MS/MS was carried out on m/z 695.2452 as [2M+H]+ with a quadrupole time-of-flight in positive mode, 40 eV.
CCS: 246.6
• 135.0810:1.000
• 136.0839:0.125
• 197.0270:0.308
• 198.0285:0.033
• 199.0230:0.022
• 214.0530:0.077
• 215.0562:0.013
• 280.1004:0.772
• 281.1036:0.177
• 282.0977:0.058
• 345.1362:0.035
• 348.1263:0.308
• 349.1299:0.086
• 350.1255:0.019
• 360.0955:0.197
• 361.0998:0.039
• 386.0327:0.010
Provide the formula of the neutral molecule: C18H21NO4S. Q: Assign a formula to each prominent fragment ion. 348.1263 C18H22NO4S+; 280.1004 C14H18NO3S+; 135.0810 C9H11O+. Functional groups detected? amide, sulfone, benzene ring, piperidine, furan. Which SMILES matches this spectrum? Cc1ccc(S(C)(=O)=O)cc1C(=O)N1CCCCC1c1ccco1.
